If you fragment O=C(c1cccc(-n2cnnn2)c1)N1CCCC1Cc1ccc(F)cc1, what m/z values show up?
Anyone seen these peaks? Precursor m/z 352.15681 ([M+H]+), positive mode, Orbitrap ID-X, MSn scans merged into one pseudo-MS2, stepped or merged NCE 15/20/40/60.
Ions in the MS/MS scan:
63.02287=31.7 [C5H3+]
64.01814=12.5 [C4H2N+]
81.03351=4.0 [C5H5O+]
90.03380=84.8 [C6H4N+]
108.04448=2.3 [C6H6NO+]
109.04486=22.6 [C7H6F+]
117.04484=21.6
135.05541=33.5
145.03943=100.0
206.09745=3.1 [C12H13FNO+]
324.15069=39.2
